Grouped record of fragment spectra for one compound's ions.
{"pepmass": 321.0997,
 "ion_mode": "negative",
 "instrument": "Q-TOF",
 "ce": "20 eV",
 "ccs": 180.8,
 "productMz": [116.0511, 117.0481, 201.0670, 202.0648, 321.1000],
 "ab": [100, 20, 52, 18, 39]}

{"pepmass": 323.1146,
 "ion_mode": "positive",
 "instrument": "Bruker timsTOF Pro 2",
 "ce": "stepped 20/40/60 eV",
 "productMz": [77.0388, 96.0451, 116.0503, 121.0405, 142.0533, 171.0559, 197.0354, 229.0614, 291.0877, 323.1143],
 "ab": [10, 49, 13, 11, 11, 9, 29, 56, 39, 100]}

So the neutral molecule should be 322.1070 from 321.0997 as [M-H]-, 322.1073 from 323.1146 as [M+H]+.
Q: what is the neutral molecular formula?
C17H14N4O3
Annotate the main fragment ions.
from the [M+H]+ precursor, 291.0877 C16H11N4O2+, 229.0614 C12H9N2O3+, 197.0354 C11H5N2O2+, 142.0533 C9H6N2+, 121.0405 C6H5N2O+
Best-matching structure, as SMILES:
COC(=O)c1cc(C(=O)Nc2ccncc2)n(-c2ccccc2)n1
